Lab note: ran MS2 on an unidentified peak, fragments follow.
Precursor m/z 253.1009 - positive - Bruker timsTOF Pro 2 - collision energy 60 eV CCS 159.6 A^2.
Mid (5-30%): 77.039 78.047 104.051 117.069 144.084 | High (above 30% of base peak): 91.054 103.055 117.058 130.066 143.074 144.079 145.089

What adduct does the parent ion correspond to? [M+H-CH3OH]+
Candidate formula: C13H20N2O3S
Which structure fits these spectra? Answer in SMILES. COCCN1CCc2ccc(S(=O)(=O)N(C)C)cc21
